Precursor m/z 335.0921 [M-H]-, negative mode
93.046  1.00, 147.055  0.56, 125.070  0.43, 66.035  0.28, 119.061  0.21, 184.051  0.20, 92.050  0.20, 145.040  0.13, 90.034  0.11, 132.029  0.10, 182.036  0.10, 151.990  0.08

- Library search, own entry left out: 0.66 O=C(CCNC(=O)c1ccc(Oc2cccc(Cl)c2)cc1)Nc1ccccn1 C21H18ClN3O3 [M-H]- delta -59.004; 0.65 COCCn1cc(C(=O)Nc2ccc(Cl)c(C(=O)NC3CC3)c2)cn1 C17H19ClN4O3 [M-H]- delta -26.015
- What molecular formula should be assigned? C15H17ClN4O3
- Product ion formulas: 147.055 C8H7N2O-, 125.070 C6H9N2O-, 119.061 C7H7N2-, 93.046 C5H5N2-, 66.035 C4H4N-
- Structure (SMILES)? CNC(=O)c1cc(NC(=O)c2cnn(CCOC)c2)ccc1Cl
- MS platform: Bruker timsTOF Pro 2
- CE: 60 eV
- CCS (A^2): 189.7
